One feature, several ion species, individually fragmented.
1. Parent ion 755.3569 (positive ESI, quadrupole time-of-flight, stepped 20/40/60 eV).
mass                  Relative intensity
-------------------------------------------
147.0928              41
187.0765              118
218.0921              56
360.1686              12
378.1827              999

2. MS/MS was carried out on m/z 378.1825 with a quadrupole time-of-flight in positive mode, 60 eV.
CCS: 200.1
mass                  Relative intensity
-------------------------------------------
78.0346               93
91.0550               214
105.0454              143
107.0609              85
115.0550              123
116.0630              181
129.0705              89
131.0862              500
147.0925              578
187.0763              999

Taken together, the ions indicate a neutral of 377.1748 from 755.3569 as [2M+H]+, 377.1752 from 378.1825 as [M+H]+.
1. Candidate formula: C22H23N3O3
2. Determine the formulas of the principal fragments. from the [M+H]+ precursor, 187.0763 C12H11O2+; 147.0925 C9H11N2+; 131.0862 C10H11+; 116.0630 C9H8+; 105.0454 C6H5N2+
3. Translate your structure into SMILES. N1(c2cccnc2)CCCC(NC(=O)c2oc3c(C)ccc(C)c3c2C)C1=O
